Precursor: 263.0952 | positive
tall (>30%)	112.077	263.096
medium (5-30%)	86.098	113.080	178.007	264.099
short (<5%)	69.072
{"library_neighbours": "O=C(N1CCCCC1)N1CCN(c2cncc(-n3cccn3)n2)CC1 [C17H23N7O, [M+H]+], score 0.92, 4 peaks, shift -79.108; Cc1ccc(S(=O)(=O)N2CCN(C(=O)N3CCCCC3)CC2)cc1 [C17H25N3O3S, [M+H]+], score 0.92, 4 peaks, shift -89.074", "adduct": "[M+H]+", "neutral_mass": "262.0873", "candidate_formulas": "C14H15ClN2O (+2.4 ppm), C9H15FN4O2S (-7.8 ppm), C15H10N4O (+9.4 ppm), C9H12F6N2 (-9.7 ppm), C10H19N2O2PS (-9.8 ppm); 24 CHNOPSFCl formulas within 10 ppm", "formula": "C14H15ClN2O", "fragments": "178.007 C9H5ClNO+; 112.077 C6H10NO+; 86.098 C5H12N+", "neutral_losses": "C5H11N (piperidine) to 178.007", "smiles": "O=C(c1cc2cc(Cl)ccc2[nH]1)N1CCCCC1", "name": "5-chloro-2-(piperidine-1-carbonyl)-1H-indole", "instrument": "Bruker timsTOF Pro 2", "collision_energy": "20 eV", "ccs": "162.3"}
